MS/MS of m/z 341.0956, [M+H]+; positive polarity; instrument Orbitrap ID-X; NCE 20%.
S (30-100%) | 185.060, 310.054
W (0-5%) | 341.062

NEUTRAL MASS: 340.0882
FORMULA: C18H16N2O3S
GROUPS: amide; methoxy; benzene ring; thiophene
SMILES: CNC(=O)c1ccsc1NC(=O)c1cc2ccccc2cc1OC
